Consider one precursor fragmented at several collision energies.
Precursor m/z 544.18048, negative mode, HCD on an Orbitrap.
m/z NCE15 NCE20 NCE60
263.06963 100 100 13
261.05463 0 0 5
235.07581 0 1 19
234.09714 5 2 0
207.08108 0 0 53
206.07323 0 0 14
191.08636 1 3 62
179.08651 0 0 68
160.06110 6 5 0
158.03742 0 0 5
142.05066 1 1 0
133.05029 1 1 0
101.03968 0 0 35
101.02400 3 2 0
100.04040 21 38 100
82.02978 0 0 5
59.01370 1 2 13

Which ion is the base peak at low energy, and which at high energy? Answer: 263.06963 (C17H11O3-) and 100.04040 (C4H6NO2-), respectively.
{"adduct": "[M+HCOO]-", "fragments": "263.06963 C17H11O3-, 235.07581 C16H11O2-, 207.08108 C15H11O-, 206.07323 C15H10O-, 191.08636 C15H11-, 179.08651 C14H11-, 101.03968 C8H5-, 100.04040 C4H6NO2-", "formula": "C26H29NO9", "class": "Organooxygen compounds / Carbohydrates and carbohydrate conjugates", "smiles": "COCC1OC(OC2OC(=O)C(C(O)c3ccccc3)=C2c2ccccc2)C(NC(C)=O)C(O)C1O"}
